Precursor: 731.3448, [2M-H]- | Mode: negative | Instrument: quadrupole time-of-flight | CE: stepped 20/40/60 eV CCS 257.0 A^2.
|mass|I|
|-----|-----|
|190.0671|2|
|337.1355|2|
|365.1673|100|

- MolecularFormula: C19H24F2N2O3
- Which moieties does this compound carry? carboxylic acid, amide, tertiary amine, benzene ring, piperidine, aryl fluoride
- SMILES: CN(CC(=O)O)C1CCN(C(=O)C2(c3ccc(F)cc3F)CCC2)CC1
